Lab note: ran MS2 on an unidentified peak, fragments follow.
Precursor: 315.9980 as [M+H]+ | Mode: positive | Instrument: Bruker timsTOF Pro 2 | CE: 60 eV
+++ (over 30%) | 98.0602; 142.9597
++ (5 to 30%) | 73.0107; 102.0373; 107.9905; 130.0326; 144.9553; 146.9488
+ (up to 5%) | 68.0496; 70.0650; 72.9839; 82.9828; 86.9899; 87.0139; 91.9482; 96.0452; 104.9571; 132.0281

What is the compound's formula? C11H10ClN3O2S2. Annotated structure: CN1CCC(Sc2nnc(-c3ccc(Cl)s3)o2)C1=O.
